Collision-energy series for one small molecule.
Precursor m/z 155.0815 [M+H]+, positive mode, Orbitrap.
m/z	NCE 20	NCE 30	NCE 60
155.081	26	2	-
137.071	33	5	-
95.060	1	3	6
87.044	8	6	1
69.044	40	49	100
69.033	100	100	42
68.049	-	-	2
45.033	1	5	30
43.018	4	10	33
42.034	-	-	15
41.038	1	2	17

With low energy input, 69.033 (C4H5O+) is the prominent product ion; with high energy input, 69.044 (C3H5N2+) is.
{"fragments": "137.071 C7H9N2O+, 69.044 C3H5N2+, 69.033 C4H5O+, 45.033 C2H5O+, 43.018 C2H3O+, 41.038 C3H5+", "formula": "C7H10N2O2", "smiles": "CC(CC(=O)O)n1cccn1", "name": "3-(1H-Pyrazol-1-yl)butanoic acid"}
